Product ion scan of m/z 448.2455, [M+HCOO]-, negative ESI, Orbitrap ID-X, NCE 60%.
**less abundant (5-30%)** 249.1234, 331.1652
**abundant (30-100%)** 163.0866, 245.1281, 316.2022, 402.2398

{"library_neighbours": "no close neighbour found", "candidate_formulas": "C22H33N3O4 (+0.5 ppm), C17H36F3N3O2S (-1.8 ppm), C17H34ClN7O2 (+2.6 ppm), C22H36ClF2NO (+4.8 ppm); 25 CHNOPSFCl formulas within 5 ppm", "formula": "C22H33N3O4", "fragments": "402.2398 C22H32N3O4-; 331.1652 C18H23N2O4-; 316.2022 C18H26N3O2-; 249.1234 C13H17N2O3-", "smiles": "Cc1[nH]c(C(=O)N2CCC(CC(=O)N3CCCC3)CC2)c(C)c1C(=O)OC(C)C", "name": "PROPAN-2-YL 2,4-DIMETHYL-5-{4-[2-OXO-2-(PYRROLIDIN-1-YL)ETHYL]PIPERIDINE-1-CARBONYL}-1H-PYRROLE-3-CARBOXYLATE"}
